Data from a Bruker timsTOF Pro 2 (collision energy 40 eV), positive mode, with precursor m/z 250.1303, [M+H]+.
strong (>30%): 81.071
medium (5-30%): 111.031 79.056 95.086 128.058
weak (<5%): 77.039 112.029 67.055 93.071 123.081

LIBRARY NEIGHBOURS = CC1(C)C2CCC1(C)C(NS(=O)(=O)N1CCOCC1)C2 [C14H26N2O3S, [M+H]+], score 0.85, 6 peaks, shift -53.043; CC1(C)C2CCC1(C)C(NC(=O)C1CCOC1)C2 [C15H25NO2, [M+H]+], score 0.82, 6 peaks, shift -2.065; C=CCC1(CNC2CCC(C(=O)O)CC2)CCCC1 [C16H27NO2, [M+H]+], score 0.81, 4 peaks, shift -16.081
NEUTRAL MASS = 249.1226
FORMULA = C11H15N5O2
RDBE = 7
SMILES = NC(=O)c1[nH]nnc1NC(=O)CC1C=CCCC1
NAME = 4-[2-(cyclohex-2-en-1-yl)acetamido]-1H-1,2,3-triazole-5-carboxamide
